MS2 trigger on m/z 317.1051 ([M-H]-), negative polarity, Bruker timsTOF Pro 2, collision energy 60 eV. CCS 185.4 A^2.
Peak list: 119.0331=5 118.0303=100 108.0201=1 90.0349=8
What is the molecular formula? C18H14N4O2
Name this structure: 3-(4-cyanophenoxy)-N-(1-methyl-1H-pyrazol-4-yl)benzamide
In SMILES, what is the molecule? Cn1cc(NC(=O)c2cccc(Oc3ccc(C#N)cc3)c2)cn1
